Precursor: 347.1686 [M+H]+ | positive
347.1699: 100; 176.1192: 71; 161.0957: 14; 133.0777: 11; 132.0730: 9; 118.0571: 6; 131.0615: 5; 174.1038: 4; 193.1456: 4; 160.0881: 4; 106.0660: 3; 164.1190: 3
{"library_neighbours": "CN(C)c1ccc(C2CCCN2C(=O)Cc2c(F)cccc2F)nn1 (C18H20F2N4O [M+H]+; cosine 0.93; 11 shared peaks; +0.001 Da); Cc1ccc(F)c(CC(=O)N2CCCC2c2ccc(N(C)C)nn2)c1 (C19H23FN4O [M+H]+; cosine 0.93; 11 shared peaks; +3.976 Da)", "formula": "C18H20F2N4O", "precursor_ion": "C18H21F2N4O+", "smiles": "CN(C)c1ccc(C2CCCN2C(=O)Cc2cccc(F)c2F)nn1", "instrument": "Bruker timsTOF Pro 2", "collision_energy": "stepped 20/40/60 eV", "ccs": "177.9"}
